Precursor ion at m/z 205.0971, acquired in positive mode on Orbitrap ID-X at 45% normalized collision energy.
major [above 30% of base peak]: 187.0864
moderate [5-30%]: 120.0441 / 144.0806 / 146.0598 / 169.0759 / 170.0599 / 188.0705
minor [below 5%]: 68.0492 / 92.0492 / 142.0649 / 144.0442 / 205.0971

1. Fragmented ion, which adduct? [M+H]+
2. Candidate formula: C11H12N2O2
3. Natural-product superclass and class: Alkaloids > Anthranilic acid alkaloids
4. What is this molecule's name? Pegamine
5. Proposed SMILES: OCCCc1nc(O)c2ccccc2n1
6. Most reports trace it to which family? Nitrariaceae
